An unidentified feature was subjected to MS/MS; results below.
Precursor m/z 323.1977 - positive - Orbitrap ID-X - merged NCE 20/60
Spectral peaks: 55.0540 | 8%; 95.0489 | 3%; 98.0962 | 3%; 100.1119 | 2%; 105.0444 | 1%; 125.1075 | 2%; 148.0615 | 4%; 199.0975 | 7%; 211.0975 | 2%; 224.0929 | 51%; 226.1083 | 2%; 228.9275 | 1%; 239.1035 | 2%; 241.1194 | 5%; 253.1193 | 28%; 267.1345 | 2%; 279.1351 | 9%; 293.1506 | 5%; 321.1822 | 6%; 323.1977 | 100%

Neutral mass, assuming [M+H]+: 323.1977 - 1.0073 = 322.1904 Da.
Within 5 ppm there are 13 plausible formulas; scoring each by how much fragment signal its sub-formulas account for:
C10H23F5N6 0.0 ppm, 78%
C14H27FN2O5 +0.1 ppm, 93%
C18H22N6 -0.5 ppm, 97%
m/z 148.0615: C6H6N5+ (C18H22N6); unassigned (C14H27FN2O5).
C18H22N6 (-0.5 ppm, RDBE 11) gives the best fit to the product ions.
Going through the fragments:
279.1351 C15H15N6+, loss of C3H8
253.1193 C13H13N6+, loss of C5H10
224.0929 C12H10N5+, loss of C6H13N
199.0975 C11H11N4+, loss of C7H12N2
55.0540 C4H7+, loss of C14H16N6
Structure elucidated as CC1CCN(c2nc(Nc3ccccc3)c3cnn(C)c3n2)CC1; its formula is C18H22N6.
